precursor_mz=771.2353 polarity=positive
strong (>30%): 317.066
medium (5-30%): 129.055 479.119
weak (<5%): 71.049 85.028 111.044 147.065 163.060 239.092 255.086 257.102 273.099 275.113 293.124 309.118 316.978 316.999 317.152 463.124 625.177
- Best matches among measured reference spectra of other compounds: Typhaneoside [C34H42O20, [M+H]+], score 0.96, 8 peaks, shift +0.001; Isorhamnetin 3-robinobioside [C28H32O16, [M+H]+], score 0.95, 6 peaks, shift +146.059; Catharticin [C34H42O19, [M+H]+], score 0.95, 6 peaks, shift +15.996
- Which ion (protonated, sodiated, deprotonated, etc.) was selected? [M+H]+
- Mass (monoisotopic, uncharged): 770.2269
- What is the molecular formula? C34H42O20
- What's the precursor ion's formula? C34H43O20+
- Peak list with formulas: 479.119 C22H23O12+, 317.066 C16H13O7+, 129.055 C6H9O3+
- Which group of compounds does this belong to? Flavonoid glycosides
- Output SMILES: COc1c(O)cc2oc(-c3ccc(O)cc3)c(OC3OC(COC4OC(C)C(O)C(O)C4O)C(O)C(O)C3OC3OC(C)C(O)C(O)C3O)c(=O)c2c1O
- MS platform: Orbitrap ID-X
- Which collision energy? NCE 15%
